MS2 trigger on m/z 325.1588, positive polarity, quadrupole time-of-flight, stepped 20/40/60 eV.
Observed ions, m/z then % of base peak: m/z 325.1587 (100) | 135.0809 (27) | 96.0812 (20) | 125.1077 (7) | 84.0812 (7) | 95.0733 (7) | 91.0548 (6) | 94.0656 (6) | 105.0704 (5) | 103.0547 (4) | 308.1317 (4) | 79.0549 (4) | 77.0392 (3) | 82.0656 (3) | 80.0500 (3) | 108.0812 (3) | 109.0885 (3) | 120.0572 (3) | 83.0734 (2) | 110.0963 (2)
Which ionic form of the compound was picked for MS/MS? [M+H]+
Assigned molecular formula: C16H24N2O3S
Write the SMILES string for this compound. C1CCN(S(=O)(=O)c2cc(C)cc(C)c2OC)C2CNCC12
Compound: (4aS,7aS)-1-(2-methoxy-3,5-dimethylbenzenesulfonyl)-octahydro-1H-pyrrolo[3,4-b]pyridine
